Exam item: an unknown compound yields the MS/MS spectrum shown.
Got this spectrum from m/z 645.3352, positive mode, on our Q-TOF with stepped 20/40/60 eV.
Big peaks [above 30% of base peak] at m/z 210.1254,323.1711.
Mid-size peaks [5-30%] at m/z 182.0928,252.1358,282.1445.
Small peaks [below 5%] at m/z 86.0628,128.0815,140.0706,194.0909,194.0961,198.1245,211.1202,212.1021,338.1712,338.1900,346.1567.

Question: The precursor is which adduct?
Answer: [2M+H]+
Question: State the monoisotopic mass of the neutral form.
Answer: 322.1641
Question: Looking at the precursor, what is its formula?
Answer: C30H45N8O8+
Question: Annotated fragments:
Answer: 323.1711 C15H23N4O4+; 252.1358 C12H18N3O3+; 210.1254 C10H16N3O2+; 194.0909 C9H12N3O2+; 182.0928 C8H12N3O2+
Question: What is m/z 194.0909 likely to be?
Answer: C9H12N3O2+
Question: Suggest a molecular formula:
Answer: C15H22N4O4
Question: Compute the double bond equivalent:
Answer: 7
Question: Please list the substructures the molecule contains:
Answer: amide; morpholine
Question: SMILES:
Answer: CC(=O)N1CC(C(=O)N2CCOC(c3noc(C(C)C)n3)C2)C1
Question: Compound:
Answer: 1-(3-{2-[5-(propan-2-yl)-1,2,4-oxadiazol-3-yl]morpholine-4-carbonyl}azetidin-1-yl)ethan-1-one
